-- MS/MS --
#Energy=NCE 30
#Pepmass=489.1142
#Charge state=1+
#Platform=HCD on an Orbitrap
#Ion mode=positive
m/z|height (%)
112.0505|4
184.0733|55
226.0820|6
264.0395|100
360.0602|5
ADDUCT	[M]+
FORMULA	C14H27N4O11P2+
PRECURSOR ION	C14H27N4O11P2+
FRAGMENTS	360.0602 C10H20NO9P2+; 264.0395 C5H16NO7P2+; 226.0820 C9H12N3O4+; 184.0733 C5H15NO4P+; 112.0505 C4H6N3O+
CLASS	Nucleosides, nucleotides, and analogues > Pyrimidine nucleotides > Pyrimidine ribonucleotides
SMILES	C[N+](C)(C)CCOP(=O)(O)OP(=O)(O)OCC1OC(n2ccc(N)nc2=O)C(O)C1O
NAME	CDP-choline
REPORTED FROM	Homo sapiens, Caenorhabditis elegans
